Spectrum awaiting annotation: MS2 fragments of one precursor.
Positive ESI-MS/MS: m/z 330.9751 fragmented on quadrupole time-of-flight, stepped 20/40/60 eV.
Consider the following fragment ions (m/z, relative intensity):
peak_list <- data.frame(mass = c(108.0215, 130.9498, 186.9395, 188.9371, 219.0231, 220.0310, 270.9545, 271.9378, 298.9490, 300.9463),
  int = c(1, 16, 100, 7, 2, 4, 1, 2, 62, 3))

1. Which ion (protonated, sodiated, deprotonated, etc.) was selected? [M+H]+
2. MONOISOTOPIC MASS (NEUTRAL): 329.9674
3. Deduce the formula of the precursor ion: C11H12BrN2O3S+
4. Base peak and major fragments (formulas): 298.9490 C10H8BrN2O2S+, 186.9395 C6H4BrO2+, 130.9498 C4H4Br+
5. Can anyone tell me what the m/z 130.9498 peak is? C4H4Br+
6. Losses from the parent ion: CH4O (methanol) to 298.9490
7. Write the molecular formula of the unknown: C11H11BrN2O3S
8. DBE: 7
9. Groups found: amide; methoxy; furan; thiazole; aryl bromide
10. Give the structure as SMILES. c1(COC)csc(NC(=O)c2oc(Br)cc2C)n1
